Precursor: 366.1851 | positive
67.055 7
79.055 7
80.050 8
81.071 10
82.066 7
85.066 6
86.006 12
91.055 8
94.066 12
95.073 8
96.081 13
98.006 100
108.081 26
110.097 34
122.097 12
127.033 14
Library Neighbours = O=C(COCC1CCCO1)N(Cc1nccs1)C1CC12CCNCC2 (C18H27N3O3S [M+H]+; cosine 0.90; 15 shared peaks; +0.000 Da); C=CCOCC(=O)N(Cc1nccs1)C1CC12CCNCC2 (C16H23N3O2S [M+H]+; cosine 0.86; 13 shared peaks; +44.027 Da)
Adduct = [M+H]+
Neutral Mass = 365.1773
Candidate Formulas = C16H21F2N7O (+0.7 ppm), C12H26F3N3O6 (+1.2 ppm), C18H27N3O3S (+1.4 ppm), C12H28N7O2PS (+4.2 ppm), C14H27N3O8 (-5.5 ppm); 53 CHNOPSFCl formulas within 10 ppm
Formula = C18H27N3O3S
Smiles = O=C(COC1CCOCC1)N(Cc1nccs1)C1CC12CCNCC2
Instrument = Bruker timsTOF Pro 2
Collision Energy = 60 eV
Ccs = 190.0
